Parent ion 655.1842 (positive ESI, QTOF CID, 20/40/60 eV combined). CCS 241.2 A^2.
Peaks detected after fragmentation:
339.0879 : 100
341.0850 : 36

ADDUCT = [2M+Na]+
NEUTRAL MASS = 316.0979
FORMULA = C17H17ClN2O2
